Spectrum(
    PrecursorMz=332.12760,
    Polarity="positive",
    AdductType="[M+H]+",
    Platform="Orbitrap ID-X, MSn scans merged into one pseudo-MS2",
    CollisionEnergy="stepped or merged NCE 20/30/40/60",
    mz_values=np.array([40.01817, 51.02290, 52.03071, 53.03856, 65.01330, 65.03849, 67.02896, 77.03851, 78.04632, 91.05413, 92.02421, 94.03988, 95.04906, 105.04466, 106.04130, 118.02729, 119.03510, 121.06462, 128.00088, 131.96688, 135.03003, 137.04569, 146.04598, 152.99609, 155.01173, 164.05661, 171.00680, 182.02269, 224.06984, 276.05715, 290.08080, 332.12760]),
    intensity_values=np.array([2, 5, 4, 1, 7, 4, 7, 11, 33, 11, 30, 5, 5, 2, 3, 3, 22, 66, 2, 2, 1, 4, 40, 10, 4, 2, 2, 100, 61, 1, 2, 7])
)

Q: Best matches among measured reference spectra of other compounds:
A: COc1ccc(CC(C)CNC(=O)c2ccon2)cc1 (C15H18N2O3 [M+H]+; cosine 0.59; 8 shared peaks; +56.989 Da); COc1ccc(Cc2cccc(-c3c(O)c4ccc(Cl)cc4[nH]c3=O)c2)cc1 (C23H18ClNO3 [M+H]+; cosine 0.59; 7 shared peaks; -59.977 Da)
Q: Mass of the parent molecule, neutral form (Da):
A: 331.1200
Q: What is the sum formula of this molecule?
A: C16H18ClN5O
Q: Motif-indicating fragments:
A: 121.06462 = methoxybenzyl, 91.05413 = benzyl/tropylium, 77.03851 = phenyl
Q: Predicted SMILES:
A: COc1ccc(CNc2nc(Cl)nc3c2ncn3C(C)C)cc1
